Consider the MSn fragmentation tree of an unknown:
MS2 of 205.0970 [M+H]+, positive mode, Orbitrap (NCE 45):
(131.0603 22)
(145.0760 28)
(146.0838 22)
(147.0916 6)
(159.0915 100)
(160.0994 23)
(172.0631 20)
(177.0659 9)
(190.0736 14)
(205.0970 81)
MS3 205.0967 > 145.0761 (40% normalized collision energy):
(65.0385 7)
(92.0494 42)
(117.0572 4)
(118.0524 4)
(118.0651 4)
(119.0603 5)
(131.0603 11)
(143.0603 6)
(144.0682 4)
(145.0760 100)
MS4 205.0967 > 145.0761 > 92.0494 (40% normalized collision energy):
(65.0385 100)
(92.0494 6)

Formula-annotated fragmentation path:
C11H13N2O2+ -(C2H4O2)-> C9H9N2+ -(C3H3N)-> C6H6N+
Question: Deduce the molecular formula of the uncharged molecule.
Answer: C11H12N2O2
Question: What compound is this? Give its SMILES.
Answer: n1(CC(=O)O)c(CC)nc2ccccc21
